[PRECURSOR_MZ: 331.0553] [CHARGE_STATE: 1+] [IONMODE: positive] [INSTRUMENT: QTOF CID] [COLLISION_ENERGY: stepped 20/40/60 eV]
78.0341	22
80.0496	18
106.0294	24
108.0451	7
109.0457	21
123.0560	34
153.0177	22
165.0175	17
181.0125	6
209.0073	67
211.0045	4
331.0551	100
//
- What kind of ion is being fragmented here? [M+H]+
- Top-ranked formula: C16H11FN2O3S
- Canonical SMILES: O=C(NCc1c(C(=O)O)sc2cccc(F)c12)c1cccnc1
